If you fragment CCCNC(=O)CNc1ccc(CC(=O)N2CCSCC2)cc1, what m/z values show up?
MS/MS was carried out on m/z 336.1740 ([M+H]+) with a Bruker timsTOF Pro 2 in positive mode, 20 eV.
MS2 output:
**abundant [>30%]** 205.1340 249.1058 336.1747
**less abundant [5-30%]** 104.0531 233.1285
**low abundance [<5%]** 146.0603 251.1026
Ion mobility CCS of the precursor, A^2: 194.5
